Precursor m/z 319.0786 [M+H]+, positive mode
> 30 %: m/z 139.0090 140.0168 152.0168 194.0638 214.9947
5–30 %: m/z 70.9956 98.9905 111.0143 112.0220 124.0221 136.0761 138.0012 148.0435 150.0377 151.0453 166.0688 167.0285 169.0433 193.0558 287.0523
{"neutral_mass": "318.0708", "formula": "C12H18N2O4S2", "fragments": "214.9947 C7H7N2O2S2+, 169.0433 C7H9N2OS+, 167.0285 C7H7N2OS+, 152.0168 C7H6NOS+, 148.0435 C5H10NO2S+, 140.0168 C6H6NOS+, 139.0090 C6H5NOS+, 98.9905 C4H3OS+", "rdbe": "5", "smiles": "COC(=O)c1nc(CCNS(=O)(=O)C2(C)CC2)sc1C", "instrument": "Bruker timsTOF Pro 2", "collision_energy": "40 eV", "ccs": "167.4"}
